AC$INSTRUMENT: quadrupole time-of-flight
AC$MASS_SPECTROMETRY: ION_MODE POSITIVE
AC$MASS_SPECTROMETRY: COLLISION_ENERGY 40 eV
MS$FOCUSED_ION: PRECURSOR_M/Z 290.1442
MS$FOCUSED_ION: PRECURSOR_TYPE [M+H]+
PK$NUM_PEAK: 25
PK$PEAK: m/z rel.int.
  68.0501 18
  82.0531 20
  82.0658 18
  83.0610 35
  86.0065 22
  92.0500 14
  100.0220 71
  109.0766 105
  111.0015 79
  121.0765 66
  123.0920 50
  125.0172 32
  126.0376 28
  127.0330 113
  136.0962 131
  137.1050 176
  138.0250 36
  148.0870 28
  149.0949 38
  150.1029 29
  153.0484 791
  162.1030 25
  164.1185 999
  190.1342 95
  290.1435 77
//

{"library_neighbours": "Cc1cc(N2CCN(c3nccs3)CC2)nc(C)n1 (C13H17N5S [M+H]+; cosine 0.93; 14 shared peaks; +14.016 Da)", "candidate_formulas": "C9H22F2N3O3P (+0.8 ppm), C15H25Cl2N (+1.8 ppm), C14H19N5S (+2.8 ppm), C6H15F4N9 (-6.0 ppm), C13H23NO4S (+7.4 ppm); 18 CHNOPSFCl formulas within 10 ppm", "formula": "C14H19N5S", "fragments": "190.1342 C11H16N3+; 164.1185 C9H14N3+; 153.0484 C7H9N2S+; 127.0330 C5H7N2S+; 123.0920 C7H11N2+; 121.0765 C7H9N2+; 111.0015 C4H3N2S+; 109.0766 C6H9N2+", "smiles": "CCc1nc(C)cc(N2CCN(c3nccs3)CC2)n1", "name": "2-ethyl-4-methyl-6-[4-(1,3-thiazol-2-yl)piperazin-1-yl]pyrimidine"}
